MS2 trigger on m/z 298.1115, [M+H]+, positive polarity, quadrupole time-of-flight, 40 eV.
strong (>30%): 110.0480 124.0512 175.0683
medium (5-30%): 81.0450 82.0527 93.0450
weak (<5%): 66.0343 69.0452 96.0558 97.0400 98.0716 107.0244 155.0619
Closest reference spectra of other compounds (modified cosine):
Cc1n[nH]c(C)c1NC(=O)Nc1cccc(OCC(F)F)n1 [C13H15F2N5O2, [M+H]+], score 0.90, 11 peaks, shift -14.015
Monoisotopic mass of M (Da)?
297.1037
Predicted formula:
C12H13F2N5O2
SMILES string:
C(Oc1cccc(NC(=O)Nc2cnn(C)c2)n1)C(F)F
